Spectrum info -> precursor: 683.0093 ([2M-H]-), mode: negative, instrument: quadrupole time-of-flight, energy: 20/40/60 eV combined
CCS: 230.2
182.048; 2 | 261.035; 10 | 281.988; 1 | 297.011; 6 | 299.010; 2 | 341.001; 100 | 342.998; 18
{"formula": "C13H11ClN2O5S"}
